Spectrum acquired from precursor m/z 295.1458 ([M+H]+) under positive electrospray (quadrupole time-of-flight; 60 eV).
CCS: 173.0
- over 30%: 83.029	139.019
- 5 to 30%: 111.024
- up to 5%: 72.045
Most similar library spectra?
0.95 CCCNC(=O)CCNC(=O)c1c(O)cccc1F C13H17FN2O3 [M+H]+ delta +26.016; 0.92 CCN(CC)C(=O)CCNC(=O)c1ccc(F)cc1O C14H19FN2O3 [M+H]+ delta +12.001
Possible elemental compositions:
C15H19FN2O3 (+1.9 ppm), C12H24Cl2N4 (+2.5 ppm), C18H18N2O2 (+5.8 ppm); 25 CHNOPSFCl formulas within 10 ppm
Predicted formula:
C15H19FN2O3
Product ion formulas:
139.019 C7H4FO2+, 111.024 C6H4FO+, 83.029 C5H4F+
Assigned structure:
O=C(CCNC(=O)c1ccc(F)cc1O)NC1CCCC1
